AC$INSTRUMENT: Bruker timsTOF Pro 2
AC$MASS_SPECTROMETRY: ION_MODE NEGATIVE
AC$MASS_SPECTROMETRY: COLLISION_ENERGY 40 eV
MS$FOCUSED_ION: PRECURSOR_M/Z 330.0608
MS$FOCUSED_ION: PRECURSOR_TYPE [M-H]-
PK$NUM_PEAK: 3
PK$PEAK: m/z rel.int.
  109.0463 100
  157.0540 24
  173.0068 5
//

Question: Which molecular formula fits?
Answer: C17H14FNO3S
Question: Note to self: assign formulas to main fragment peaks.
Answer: 109.0463 C7H6F-
Question: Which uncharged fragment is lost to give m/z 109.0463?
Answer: C10H7NO3S
Question: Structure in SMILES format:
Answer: O=S(=O)(Cc1cccc(F)c1)Cc1cc(-c2ccccc2)on1
